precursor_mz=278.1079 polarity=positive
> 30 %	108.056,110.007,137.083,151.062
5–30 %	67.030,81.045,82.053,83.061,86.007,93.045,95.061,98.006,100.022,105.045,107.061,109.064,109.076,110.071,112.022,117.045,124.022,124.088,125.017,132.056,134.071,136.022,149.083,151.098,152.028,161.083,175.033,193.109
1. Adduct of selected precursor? [M+H]+
2. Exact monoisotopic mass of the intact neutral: 277.0997
3. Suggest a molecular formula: C12H15N5OS
4. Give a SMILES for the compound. Cc1cc(N2CCOC(c3nccs3)C2)nc(N)n1
5. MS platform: Bruker timsTOF Pro 2
6. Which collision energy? 60 eV
7. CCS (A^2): 160.7
